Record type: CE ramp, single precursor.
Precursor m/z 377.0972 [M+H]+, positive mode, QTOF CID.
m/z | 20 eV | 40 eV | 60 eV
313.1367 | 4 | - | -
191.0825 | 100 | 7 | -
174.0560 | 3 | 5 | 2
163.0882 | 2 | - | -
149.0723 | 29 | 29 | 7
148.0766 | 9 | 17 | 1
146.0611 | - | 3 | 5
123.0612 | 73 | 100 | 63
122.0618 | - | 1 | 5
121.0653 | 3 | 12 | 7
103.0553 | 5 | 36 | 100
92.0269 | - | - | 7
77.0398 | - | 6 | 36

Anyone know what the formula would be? C18H17FN2O4S. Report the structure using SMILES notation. COc1ccc(-c2noc(CS(=O)(=O)C(C)c3ccccc3F)n2)cc1.
